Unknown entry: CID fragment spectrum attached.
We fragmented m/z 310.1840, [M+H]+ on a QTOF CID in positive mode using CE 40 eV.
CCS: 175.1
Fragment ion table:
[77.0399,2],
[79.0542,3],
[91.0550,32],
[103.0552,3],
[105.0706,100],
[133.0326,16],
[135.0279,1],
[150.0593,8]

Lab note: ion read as [M+H]+, so M = 310.1840 - 1.0073 = 309.1767 Da.
Accurate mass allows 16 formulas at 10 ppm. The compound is C17H27NO2S (+1.5 ppm, 5 rings plus double bonds).
Fragment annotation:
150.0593 C5H12NO2S+, loss of C12H16
133.0326 C5H9O2S+, loss of C12H19N
105.0706 C8H9+, loss of C9H19NO2S
103.0552 C8H7+, loss of C9H21NO2S
91.0550 C7H7+, loss of C10H21NO2S; benzyl/tropylium
79.0542 C6H7+, loss of C11H21NO2S
Matched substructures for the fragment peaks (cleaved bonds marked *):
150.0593 *NCC1CCS(=O)(=O)C1
133.0326 *CC1CCS(=O)(=O)C1
105.0706 *CC(*)c1ccccc1
103.0552 *CC(*)c1ccccc1
With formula C17H27NO2S, the structure that explains the spectrum is CC(C)(C)CC(NCC1CCS(=O)(=O)C1)c1ccccc1.
Positional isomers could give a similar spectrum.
